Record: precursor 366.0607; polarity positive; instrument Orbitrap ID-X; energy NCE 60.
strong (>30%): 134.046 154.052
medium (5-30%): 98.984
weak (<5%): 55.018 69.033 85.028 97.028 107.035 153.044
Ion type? [M+H]+. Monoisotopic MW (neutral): 365.0537. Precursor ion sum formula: C10H14FN5O7P+. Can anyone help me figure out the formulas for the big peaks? 154.052 C5H5FN5+; 134.046 C5H4N5+; 98.984 H4O4P+; 97.028 C5H5O2+. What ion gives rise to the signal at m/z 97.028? C5H5O2+. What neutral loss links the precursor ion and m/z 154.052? C5H9O7P. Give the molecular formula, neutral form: C10H13FN5O7P. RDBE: 7. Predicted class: Purine nucleotides / Purine ribonucleotides. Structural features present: alcohol; aniline nitrogen; phosphate; imidazole; pyrimidine; aryl fluoride. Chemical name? fludarabine phosphate. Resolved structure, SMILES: c12nc(F)nc(N)c1ncn2C1OC(COP(=O)(O)O)C(O)C1O.
